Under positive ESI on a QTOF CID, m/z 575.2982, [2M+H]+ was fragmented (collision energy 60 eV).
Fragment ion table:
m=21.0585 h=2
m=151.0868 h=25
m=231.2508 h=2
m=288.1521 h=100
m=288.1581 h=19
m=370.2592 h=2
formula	C13H19F2N3O2
fragments	288.1521 C13H20F2N3O2+; 151.0868 C8H11N2O+
smiles	Cc1nn(C)c(C)c1CC(=O)N1CCC(O)(C(F)F)C1
